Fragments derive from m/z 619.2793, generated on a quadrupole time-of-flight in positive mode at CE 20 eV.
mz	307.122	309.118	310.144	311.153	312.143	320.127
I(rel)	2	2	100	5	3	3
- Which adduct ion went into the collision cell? [2M+H]+
- Computed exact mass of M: 309.1365
- Give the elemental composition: C19H19NO3
- Equivalents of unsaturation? 11
